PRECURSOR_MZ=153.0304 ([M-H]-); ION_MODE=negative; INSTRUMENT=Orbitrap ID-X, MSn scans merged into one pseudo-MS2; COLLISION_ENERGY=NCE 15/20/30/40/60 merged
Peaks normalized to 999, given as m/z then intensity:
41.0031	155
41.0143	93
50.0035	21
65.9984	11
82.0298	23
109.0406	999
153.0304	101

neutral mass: 154.0378
precursor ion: C6H5N2O3-
fragments: 109.0406 C5H5N2O-
neutral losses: CO2 (carbon dioxide) to 109.0406
formula: C6H6N2O3
rdbe: 5
groups: carboxylic acid
name: 6-methyl-4-oxo-1,4-dihydropyridazine-3-carboxylic acid
smiles: O=C(O)c1n[nH]c(C)cc1=O
